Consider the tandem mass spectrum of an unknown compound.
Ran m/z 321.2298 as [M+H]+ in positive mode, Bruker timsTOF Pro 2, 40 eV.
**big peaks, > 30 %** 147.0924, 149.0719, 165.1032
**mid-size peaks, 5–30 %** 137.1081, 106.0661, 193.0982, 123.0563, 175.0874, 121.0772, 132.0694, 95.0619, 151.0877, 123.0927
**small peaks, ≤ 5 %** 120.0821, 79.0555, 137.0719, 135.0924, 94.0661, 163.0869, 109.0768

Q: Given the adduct [M+H]+, what is the neutral mass? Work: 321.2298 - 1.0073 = 320.2225 Da.
My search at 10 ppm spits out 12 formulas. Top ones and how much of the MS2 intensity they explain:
C17H28N4O2 +4.1 ppm, 100%
C12H29ClN8 +6.7 ppm, 42%
C12H26F2N8 -7.3 ppm, 22%
C22H28N2 -8.5 ppm, 57%
Assigning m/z 149.0719 as C8H9N2O+ works for C17H28N4O2; the same peak has no subformula in C22H28N2.
Final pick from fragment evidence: C17H28N4O2, at +4.1 ppm, RDBE 6.
Fragment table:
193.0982 C10H13N2O2+, loss of C7H16N2
175.0874 C10H11N2O+, loss of C7H18N2O
165.1032 C9H13N2O+, loss of C8H16N2O
149.0719 C8H9N2O+, loss of C9H20N2O
147.0924 C9H11N2+, loss of C8H18N2O2
137.1081 C8H13N2+, loss of C9H16N2O2
123.0563 C6H7N2O+, loss of C11H22N2O
121.0772 C7H9N2+, loss of C10H20N2O2
106.0661 C7H8N+, loss of C10H21N3O2
Each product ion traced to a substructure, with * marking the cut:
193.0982 *C(=O)c1cn(C)nc1C1CCOCC1
165.1032 *c1cn(C)nc1C1CCOCC1
149.0719 *c1cn(*)nc1C1CCOCC1
123.0563 *C(=O)N1CCN(*)CC1C
The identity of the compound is CCN1CCN(C(=O)c2cn(C)nc2C2CCOCC2)C(C)C1, formula C17H28N4O2.
